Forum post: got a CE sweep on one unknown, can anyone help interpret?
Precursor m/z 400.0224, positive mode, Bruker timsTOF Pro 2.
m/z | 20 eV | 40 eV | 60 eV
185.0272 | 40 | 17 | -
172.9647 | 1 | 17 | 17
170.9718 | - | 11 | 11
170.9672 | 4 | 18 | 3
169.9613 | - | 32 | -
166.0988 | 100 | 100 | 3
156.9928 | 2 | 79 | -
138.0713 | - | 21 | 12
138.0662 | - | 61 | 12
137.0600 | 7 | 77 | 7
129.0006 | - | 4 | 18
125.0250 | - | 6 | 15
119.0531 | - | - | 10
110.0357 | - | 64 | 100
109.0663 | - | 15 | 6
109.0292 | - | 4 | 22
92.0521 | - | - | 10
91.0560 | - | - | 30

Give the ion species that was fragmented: [M+H]+
What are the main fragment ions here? 185.0272 C8H9O3S+; 169.9613 C6H5BrN+; 166.0988 C10H14O2+; 138.0662 C8H10O2+; 137.0600 C8H9O2+; 109.0663 C7H9O+
Formula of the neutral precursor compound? C16H18BrNO4S
Enter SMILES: CCOc1ccc(OCC)c(S(=O)(=O)Nc2ccc(Br)cc2)c1
